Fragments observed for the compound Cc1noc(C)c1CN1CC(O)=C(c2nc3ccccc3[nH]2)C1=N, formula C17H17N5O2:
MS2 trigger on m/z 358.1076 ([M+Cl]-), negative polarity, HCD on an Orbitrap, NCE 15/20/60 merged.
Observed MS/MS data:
<peaks>
{322.1308, 100.0}
{213.0774, 81.1}
{186.0663, 9.9}
{168.0562, 4.8}
{82.0166, 4.7}
{131.0608, 3.4}
{322.0868, 2.9}
{159.0562, 2.8}
</peaks>
